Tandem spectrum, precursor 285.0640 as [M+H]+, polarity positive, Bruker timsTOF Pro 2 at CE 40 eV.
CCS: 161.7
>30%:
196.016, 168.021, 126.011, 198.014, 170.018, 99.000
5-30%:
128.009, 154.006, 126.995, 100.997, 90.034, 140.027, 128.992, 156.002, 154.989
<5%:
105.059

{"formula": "C12H13ClN2O4", "name": "(2S)-2-[(2-chloro-5-acetamidophenyl)formamido]propanoic acid", "smiles": "N(C(C)=O)c1ccc(Cl)c(C(=O)NC(C)C(=O)O)c1"}
